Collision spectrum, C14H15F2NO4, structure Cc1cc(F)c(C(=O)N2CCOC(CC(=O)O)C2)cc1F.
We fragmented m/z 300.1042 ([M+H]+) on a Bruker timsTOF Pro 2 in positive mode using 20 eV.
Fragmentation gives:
# above 30% of base peak
155.031 [C8H5F2O+] / 240.084 [C12H12F2NO2+]
# 5-30%
282.094 [C14H14F2NO3+] / 300.104 [C14H16F2NO4+] / 128.072 [C6H10NO2+]
CCS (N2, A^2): 161.5
